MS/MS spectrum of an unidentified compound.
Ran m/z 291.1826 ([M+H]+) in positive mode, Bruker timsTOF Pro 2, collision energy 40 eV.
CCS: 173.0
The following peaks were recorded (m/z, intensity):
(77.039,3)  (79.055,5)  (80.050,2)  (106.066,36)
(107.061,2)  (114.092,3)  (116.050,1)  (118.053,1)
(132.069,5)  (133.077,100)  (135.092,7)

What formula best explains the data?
C15H22N4O2
Enter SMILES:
COCC1(C(N)=O)CCCN1Cc1cnc(C2CC2)nc1
